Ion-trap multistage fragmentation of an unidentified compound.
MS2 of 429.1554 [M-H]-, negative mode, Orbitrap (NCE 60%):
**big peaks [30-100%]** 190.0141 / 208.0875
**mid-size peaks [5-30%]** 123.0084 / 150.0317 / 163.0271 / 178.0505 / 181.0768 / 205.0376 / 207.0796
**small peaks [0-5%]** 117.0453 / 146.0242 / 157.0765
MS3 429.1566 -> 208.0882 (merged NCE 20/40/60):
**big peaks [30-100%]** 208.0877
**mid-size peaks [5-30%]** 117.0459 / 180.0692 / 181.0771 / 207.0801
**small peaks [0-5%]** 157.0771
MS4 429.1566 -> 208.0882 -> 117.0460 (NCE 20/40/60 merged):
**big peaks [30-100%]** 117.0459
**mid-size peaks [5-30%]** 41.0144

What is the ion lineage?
C24H21N4O4- -(C11H11NO4)-> C13H10N3- -(C6H5N)-> C7H5N2-
Formula	C24H22N4O4
Smiles	COc1ccc(C(=O)NCC(=O)Nc2ccc(-n3cnc4ccccc43)cc2)cc1OC
